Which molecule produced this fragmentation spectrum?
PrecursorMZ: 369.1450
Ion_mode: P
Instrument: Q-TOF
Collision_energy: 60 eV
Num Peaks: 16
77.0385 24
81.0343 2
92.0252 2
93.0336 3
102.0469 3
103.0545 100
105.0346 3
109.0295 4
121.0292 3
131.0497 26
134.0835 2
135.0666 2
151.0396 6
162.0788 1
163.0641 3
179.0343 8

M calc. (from [M+H]+): 369.1450 - 1.0073 = 368.1377 Da
Of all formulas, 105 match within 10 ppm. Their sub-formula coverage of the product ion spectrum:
C13H20N8O3S -0.5 ppm, 100%
C20H20N2O5 +1.4 ppm, 100%
C17H21FN2O6 -1.7 ppm, 100%
Parsimony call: C20H20N2O5 (+1.4 ppm, RDBE 12) beats C13H20N8O3S, which covers the fragments equally but needs more heteroatom kinds.
Fragment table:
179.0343 C9H7O4+, loss of C11H14N2O
163.0641 C9H9NO2+, loss of C11H12NO3
151.0396 C8H7O3+, loss of C12H14N2O2
131.0497 C9H7O+, loss of C11H14N2O4
103.0545 C8H7+, loss of C12H14N2O5
102.0469 C8H6+, loss of C12H15N2O5
77.0385 C6H5+, loss of C14H16N2O5; phenyl
The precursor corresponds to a C20H20N2O5 species with structure O=C(O)COc1cccc(C(=O)N2CCNC(=O)CC2c2ccccc2)c1.
